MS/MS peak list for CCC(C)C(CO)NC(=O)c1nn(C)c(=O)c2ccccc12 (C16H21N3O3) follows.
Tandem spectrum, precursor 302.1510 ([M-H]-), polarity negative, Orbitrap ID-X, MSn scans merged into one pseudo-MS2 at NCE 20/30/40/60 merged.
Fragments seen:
TALL: [102.0348, 159.0555 [C9H7N2O-]]
MEDIUM: [302.1498 [C16H20N3O3-], 142.0866 [C7H12NO2-], 41.9982 [CNO-]]
SHORT: [146.0241]
